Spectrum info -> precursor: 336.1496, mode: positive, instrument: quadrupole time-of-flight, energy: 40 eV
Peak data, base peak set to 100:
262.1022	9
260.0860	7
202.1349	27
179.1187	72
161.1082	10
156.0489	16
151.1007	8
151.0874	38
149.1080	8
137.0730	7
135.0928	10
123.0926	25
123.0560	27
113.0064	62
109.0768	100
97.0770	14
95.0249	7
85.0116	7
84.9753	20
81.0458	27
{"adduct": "[M+H]+", "formula": "C15H21N5O2S", "smiles": "CCc1nnsc1C(=O)NC1CCCOC1c1cnn(CC)c1", "name": "4-ethyl-N-[(2R,3S)-2-(1-ethyl-1H-pyrazol-4-yl)oxan-3-yl]-1,2,3-thiadiazole-5-carboxamide"}
